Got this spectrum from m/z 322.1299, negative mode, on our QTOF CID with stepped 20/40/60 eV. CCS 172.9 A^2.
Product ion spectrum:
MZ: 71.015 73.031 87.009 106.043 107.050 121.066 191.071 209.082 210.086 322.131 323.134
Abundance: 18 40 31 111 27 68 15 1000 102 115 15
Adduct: [M-H]-
Precursor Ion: C16H20NO6-
Formula: C16H21NO6
Rdbe: 7
Smiles: COc1cccc(COC(C)C(=O)N2CCOCC2C(=O)O)c1
